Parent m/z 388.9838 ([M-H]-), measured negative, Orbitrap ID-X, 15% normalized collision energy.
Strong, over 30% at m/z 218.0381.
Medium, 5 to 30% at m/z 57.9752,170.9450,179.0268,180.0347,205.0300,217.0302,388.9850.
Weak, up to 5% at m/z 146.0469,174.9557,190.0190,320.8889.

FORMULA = C14H11BrN6OS
SMILES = Cc1cc(-c2nnc3sc(COc4ccc(Br)cc4)nn23)n[nH]1
